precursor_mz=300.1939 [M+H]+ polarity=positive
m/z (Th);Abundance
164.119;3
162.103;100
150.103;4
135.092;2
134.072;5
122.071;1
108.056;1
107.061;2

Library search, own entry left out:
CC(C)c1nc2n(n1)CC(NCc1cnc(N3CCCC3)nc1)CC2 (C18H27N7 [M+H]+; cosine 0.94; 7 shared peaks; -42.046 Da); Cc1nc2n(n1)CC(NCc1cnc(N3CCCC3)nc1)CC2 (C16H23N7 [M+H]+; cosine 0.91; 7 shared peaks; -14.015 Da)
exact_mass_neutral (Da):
299.1858
Formula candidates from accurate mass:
C15H21N7 (+2.6 ppm), C11H26FN3O5 (+3.3 ppm), C14H26ClN5 (-3.5 ppm), C11H27ClFN5O (-7.3 ppm), C14H28F3NS (-9.5 ppm); 15 CHNOPSFCl formulas within 10 ppm
Which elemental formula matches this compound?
C15H21N7
Suggested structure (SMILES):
c1nc2n(n1)CC(NCc1cnc(N3CCCC3)nc1)CC2
Which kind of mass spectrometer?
Bruker timsTOF Pro 2
Collision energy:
40 eV
CCS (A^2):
168.7
